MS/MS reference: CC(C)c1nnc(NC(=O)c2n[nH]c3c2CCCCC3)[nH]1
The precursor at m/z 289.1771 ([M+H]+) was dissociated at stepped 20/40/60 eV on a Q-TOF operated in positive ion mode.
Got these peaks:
80.051	3
81.046	2	C4H5N2+
91.055	4
93.058	3	C6H7N+
94.066	2
107.062	3	C6H7N2+
108.082	5
118.066	2	C8H8N+
119.062	2	C7H7N2+
127.099	7	C5H11N4+
135.092	11	C8H11N2+
163.087	100	C9H11N2O+
271.167	4	C14H19N6+
289.178	59	C14H21N6O+
